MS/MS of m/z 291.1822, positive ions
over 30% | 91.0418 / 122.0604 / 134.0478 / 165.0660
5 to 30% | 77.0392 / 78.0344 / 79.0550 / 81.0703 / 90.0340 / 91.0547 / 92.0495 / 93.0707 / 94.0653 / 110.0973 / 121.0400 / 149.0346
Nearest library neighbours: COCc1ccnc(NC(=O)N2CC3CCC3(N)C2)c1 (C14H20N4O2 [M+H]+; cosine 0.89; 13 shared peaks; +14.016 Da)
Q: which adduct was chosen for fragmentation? [M+H]+
Calculate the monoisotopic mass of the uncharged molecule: 290.1743
Which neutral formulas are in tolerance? C8H22N10S (-0.1 ppm), C15H22N4O2 (+2.2 ppm), C14H26O6 (+6.8 ppm); 11 CHNOPSFCl formulas within 10 ppm
Formula: C15H22N4O2
Candidate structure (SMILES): COCc1ccnc(NC(=O)N2CC(N)C3(CCC3)C2)c1
MS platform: Bruker timsTOF Pro 2
Which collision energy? 60 eV
CCS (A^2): 174.4
